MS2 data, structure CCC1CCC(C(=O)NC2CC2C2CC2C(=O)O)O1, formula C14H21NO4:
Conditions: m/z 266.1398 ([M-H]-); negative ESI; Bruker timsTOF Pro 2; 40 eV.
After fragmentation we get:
peak 66.034 / 5; peak 67.019 / 48; peak 72.009 / 15; peak 84.045 / 37; peak 92.050 / 5; peak 94.028 / 3; peak 94.045 / 4; peak 94.068 / 5; peak 96.082 / 35; peak 97.066 / 54; peak 107.049 / 5; peak 111.027 / 7; peak 112.040 / 3; peak 120.043 / 3; peak 124.077 / 59; peak 142.087 / 65; peak 152.070 / 5; peak 164.108 / 4; peak 168.106 / 7; peak 194.120 / 100
